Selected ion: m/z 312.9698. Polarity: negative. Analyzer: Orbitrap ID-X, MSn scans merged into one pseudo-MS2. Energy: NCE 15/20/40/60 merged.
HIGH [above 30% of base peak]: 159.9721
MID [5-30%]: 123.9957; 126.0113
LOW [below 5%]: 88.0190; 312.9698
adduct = [M-H]-
formula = C13H9Cl3N2O
fragments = 159.9721 C6H4Cl2N-, 126.0113 C6H5ClN-, 123.9957 C6H3ClN-
rdbe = 9
class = Benzene and substituted derivatives / Halobenzenes
name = Triclocarban
smiles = O=C(Nc1ccc(Cl)cc1)Nc1ccc(Cl)c(Cl)c1
